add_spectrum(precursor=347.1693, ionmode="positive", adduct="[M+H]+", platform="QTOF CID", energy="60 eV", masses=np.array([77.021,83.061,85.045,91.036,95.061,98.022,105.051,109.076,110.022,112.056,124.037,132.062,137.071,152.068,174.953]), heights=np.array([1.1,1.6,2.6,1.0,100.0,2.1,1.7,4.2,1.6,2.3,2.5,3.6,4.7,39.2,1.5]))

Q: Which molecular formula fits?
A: C15H21F3N4O2
Q: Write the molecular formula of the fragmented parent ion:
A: C15H22F3N4O2+
Q: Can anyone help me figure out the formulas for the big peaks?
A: 152.068 C6H9F3N+, 137.071 C7H9N2O+, 132.062 C6H8F2N+, 109.076 C6H9N2+, 95.061 C5H7N2+
Q: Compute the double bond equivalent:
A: 6
Q: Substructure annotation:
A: amide, piperidine, pyrazole, trifluoromethyl
Q: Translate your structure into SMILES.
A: CC(=O)NC1CCC(C(F)(F)F)N(C(=O)CCc2ccnn2C)C1
